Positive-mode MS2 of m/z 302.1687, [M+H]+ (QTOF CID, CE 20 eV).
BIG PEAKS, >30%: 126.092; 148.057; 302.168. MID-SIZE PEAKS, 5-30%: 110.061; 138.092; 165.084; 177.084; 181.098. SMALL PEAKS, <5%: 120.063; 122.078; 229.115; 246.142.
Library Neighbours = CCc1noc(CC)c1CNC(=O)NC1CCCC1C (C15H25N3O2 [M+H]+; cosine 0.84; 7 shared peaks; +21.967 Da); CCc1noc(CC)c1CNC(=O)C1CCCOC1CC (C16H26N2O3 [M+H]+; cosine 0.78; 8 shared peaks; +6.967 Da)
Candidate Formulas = C15H25FNO2P (+2.4 ppm), C14H21F2N3O2 (+4.1 ppm), C9H22ClF2N7 (+7.0 ppm), C7H18F3N9O (+9.2 ppm); 20 CHNOPSFCl formulas within 10 ppm
Formula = C14H21F2N3O2
Rdbe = 5
Smiles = C(C)c1onc(CC)c1CNC(=O)N1CCCC1C(F)F
